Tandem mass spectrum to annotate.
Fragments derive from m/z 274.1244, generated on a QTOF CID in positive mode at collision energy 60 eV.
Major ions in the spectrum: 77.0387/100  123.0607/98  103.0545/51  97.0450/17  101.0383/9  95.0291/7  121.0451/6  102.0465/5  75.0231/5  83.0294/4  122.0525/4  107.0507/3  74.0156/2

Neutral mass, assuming [M+H]+: 274.1244 - 1.0073 = 273.1171 Da.
Mass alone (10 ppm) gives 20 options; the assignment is C16H16FNO2, error +2.3 ppm, RDBE 9.
Can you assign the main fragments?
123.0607 C8H8F+, loss of C8H9NO2
121.0451 C8H6F+, loss of C8H11NO2
103.0545 C8H7+, loss of C8H10FNO2
102.0465 C8H6+, loss of C8H11FNO2
101.0383 C8H5+, loss of C8H12FNO2
97.0450 C6H6F+, loss of C10H11NO2
95.0291 C6H4F+, loss of C10H13NO2
77.0387 C6H5+, loss of C10H12FNO2; phenyl
75.0231 C6H3+, loss of C10H14FNO2
This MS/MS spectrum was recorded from Cc1cc(CNCc2ccc(C(=O)O)cc2)ccc1F, which has the formula C16H16FNO2.
